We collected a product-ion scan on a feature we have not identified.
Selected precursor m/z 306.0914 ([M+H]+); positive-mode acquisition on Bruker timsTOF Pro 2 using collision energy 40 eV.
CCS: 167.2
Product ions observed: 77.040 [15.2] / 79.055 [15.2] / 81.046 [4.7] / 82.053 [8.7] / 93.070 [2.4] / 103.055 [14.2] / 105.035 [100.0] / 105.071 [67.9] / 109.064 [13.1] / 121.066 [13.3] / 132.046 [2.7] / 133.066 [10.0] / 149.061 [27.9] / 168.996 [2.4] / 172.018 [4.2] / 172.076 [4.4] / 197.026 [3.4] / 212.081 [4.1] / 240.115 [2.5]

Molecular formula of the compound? C14H15N3O3S
Inferred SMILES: Cc1cnc(NS(=O)(=O)c2cccc3c2OCCC3)cn1
Proposed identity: N-(5-methylpyrazin-2-yl)-3,4-dihydro-2H-1-benzopyran-8-sulfonamide
